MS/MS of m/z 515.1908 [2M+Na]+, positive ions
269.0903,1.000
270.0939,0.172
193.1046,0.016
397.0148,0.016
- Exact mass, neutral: 246.1004
- Molecular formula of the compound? C13H14N2O3
- Double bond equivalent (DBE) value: 8
- MS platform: Bruker timsTOF Pro 2
- Collision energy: 60 eV
- Collision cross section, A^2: 209.1
